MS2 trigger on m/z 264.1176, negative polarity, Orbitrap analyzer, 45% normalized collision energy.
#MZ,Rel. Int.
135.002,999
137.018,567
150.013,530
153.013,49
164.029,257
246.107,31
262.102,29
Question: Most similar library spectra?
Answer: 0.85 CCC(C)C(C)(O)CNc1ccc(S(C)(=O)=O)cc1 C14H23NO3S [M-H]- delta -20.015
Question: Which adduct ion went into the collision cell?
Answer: [M-H]-
Question: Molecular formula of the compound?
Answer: C13H19N3OS
Question: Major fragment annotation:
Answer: 246.107 C13H16N3S-; 164.029 C7H6N3S-; 150.013 C6H4N3S-; 137.018 C6H5N2S-; 135.002 C6H3N2S-
Question: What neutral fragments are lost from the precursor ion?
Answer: H2O (water) to 246.107
Question: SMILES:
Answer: CC(C)(C)CC(O)CNc1ncnc2ccsc12
Question: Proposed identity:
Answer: 4,4-dimethyl-1-({thieno[3,2-d]pyrimidin-4-yl}amino)pentan-2-ol
